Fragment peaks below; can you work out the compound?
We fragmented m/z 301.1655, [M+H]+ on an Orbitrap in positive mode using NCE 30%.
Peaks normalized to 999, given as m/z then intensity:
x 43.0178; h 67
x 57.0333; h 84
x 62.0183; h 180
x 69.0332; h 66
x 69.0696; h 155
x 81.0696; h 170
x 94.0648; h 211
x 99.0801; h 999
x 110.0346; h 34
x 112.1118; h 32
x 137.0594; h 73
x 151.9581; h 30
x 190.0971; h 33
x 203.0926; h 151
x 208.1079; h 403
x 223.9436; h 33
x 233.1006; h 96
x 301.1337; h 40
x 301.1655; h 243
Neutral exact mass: 300.1586
Q: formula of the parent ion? C16H21N4O2+
Peak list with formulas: 208.1079 C10H14N3O2+, 99.0801 C6H11O+, 94.0648 C6H8N+, 81.0696 C6H9+, 69.0696 C5H9+
What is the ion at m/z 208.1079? C10H14N3O2+
Which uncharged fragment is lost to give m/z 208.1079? C6H7N
Give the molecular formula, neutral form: C16H20N4O2
Ring/double-bond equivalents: 9
Predicted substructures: urea; benzene ring; pyrazole
What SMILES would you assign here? C1COCCC1Cn1cc(NC(=O)Nc2ccccc2)cn1
